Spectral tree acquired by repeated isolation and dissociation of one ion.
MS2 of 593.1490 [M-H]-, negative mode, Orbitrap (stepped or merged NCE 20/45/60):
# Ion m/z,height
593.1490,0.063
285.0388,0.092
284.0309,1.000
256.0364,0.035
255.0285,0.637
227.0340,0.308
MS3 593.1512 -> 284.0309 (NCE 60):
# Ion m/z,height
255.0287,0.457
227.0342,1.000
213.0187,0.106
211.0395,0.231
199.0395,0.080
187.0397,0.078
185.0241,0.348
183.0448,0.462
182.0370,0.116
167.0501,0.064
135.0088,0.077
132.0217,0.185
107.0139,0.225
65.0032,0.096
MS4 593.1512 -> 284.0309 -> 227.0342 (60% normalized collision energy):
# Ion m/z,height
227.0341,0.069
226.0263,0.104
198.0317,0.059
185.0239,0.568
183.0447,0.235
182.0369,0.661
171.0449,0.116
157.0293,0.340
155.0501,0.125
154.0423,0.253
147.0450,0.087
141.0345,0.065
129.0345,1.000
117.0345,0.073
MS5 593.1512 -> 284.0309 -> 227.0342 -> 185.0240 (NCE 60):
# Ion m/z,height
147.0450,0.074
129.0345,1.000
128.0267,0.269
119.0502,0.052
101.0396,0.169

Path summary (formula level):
C27H29O15- -(C12H21O9)-> C15H8O6-
Q: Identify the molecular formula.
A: C27H30O15
Q: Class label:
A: Phenylpropanoids and polyketides > Flavonoids > Flavonoid glycosides
Q: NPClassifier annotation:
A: Shikimates and Phenylpropanoids; Flavonoids; Flavonols
Q: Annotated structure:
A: CC1OC(OC2C(Oc3cc(O)c4c(=O)c(O)c(-c5ccc(O)cc5)oc4c3)OC(CO)C(O)C2O)C(O)C(O)C1O
Q: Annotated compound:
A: kaempferol-7-O-hexosyl(1-2)deoxyhexoside
